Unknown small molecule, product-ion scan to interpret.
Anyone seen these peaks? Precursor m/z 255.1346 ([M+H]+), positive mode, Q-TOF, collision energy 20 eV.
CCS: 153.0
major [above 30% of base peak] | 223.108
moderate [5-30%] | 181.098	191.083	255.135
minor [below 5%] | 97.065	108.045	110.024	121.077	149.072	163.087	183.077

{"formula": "C12H18N2O4", "smiles": "COCC1CC(OC)CN1C(=O)c1cc(C)on1"}
